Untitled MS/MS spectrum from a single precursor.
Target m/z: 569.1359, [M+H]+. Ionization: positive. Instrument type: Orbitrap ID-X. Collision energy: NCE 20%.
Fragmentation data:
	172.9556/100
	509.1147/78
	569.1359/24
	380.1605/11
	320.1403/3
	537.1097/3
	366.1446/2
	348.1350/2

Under [M+H]+, neutral M equals 569.1359 - 1.0073 = 568.1286 Da.
Only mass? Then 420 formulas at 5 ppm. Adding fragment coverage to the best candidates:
C20H26F2N4O11S -0.1 ppm, 100%
C21H26Cl2N10O3S -0.2 ppm, 100%
C14H25F5N4O14 -0.2 ppm, 100%
C28H26Cl2N4O5 +1.1 ppm, 100%
C14H25F5N4O14 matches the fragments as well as C28H26Cl2N4O5; still, the formula is C28H26Cl2N4O5 (+1.1 ppm, RDBE 17).
Annotated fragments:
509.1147 C26H23Cl2N4O3+, loss of C2H4O2
380.1605 C21H22N3O4+, loss of C7H5Cl2NO
172.9556 C7H3Cl2O+, loss of C21H24N4O4
Hit: Carotegrast methyl, C28H26Cl2N4O5, COC(=O)C(Cc1ccc(-n2c(=O)c3cc(N(C)C)ccc3n(C)c2=O)cc1)NC(=O)c1c(Cl)cccc1Cl
